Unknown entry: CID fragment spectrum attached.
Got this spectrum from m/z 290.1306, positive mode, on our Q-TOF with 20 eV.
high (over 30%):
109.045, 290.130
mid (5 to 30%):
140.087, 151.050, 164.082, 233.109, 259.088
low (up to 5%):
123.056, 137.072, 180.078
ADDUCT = [M+H]+
FORMULA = C15H16FN3O2
SMILES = c1(CN(C)C(=O)c2nc(C)c(C)[nH]c2=O)ccccc1F
